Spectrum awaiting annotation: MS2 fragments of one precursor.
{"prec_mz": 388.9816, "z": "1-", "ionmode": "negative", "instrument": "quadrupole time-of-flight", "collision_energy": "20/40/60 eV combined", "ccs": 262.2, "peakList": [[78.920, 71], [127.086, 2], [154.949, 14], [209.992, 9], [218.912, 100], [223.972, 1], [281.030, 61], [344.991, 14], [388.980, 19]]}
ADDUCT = [M-H]-
NEUTRAL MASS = 389.9885
PRECURSOR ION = C13H14BrN2O5S-
FRAGMENTS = 344.991 C12H14BrN2O3S-, 218.912 C6H4BrO2S-, 154.949 C6H4Br-, 78.920 Br-
NEUTRAL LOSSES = CO2 (carbon dioxide) to 344.991
DIAGNOSTIC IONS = 78.920 = bromide
FORMULA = C13H15BrN2O5S
RDBE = 7
GROUPS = carboxylic acid; amide; sulfonamide; benzene ring; aryl bromide
SMILES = CN(CC(=O)NC1CC1)S(=O)(=O)c1cc(Br)cc(C(=O)O)c1
NAME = 3-bromo-5-{[(cyclopropylcarbamoyl)methyl](methyl)sulfamoyl}benzoic acid
